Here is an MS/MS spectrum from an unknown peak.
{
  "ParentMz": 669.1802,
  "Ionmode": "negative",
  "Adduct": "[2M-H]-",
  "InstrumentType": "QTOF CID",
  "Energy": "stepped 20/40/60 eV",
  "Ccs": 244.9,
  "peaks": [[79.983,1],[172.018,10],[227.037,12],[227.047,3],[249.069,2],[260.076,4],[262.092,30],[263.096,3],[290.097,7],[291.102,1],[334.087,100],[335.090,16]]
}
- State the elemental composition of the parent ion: C30H33N6O8S2-
- Formula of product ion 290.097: C14H16N3O2S-
- Proposed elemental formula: C15H17N3O4S
- functional_groups: carboxylic acid, sulfonamide, benzene ring
- Structure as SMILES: c1(C(C)C)ccc(C(=O)O)cc1S(=O)(=O)NCc1cccnn1
